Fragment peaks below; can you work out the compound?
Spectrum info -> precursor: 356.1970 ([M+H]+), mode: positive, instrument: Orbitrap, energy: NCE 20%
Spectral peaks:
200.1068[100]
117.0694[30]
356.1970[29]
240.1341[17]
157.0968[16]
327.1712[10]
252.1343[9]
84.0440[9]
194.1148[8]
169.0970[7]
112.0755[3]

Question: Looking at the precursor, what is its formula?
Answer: C20H26N3O3+
Question: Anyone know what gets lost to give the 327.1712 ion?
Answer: CH3N
Question: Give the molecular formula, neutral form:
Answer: C20H25N3O3
Question: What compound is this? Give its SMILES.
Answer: c1ccccc1C1CC1N1CC(NC(=O)C2(C)CCC(=O)NC2)CC1=O
